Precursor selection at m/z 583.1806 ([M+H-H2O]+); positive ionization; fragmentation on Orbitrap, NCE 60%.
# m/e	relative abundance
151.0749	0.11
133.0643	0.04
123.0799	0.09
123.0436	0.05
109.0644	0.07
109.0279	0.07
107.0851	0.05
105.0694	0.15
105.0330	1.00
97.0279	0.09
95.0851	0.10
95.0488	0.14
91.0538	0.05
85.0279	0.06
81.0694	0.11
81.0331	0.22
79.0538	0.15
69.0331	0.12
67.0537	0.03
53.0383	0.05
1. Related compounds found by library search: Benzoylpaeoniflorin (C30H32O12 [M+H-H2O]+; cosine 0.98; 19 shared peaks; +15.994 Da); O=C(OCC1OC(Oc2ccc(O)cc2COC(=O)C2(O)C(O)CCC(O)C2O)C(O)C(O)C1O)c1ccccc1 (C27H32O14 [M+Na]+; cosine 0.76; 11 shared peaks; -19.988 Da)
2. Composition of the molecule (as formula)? C30H32O13
3. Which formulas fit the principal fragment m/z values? 105.0694 C8H9+; 105.0330 C7H5O+; 81.0331 C5H5O+
4. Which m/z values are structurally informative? 105.0330 = benzoyl
5. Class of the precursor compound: Lipids and lipid-like molecules / Prenol lipids
6. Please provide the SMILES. CC12CC3(O)OC(O1)C1(COC(=O)c4ccc(O)cc4)C3CC21OC1OC(COC(=O)c2ccccc2)C(O)C(O)C1O
7. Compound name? Benzoyloxypaeoniflorin
8. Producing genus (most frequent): Paeonia
